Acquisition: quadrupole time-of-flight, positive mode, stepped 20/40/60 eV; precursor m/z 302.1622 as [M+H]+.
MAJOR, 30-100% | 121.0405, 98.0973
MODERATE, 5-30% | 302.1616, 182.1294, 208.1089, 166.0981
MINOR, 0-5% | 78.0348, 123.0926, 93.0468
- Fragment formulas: 208.1089 C10H14N3O2+; 182.1294 C9H16N3O+; 166.0981 C8H12N3O+; 121.0405 C6H5N2O+; 98.0973 C6H12N+; 78.0348 C5H4N+
- m/z 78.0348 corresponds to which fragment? C5H4N+
- Proposed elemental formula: C15H19N5O2
- Key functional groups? urea; pyridine
- Resolved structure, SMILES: Cc1nc(C2CCCCCN2C(=O)Nc2cccnc2)no1
- Which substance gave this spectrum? 2-(5-methyl-1,2,4-oxadiazol-3-yl)-N-(pyridin-3-yl)azepane-1-carboxamide
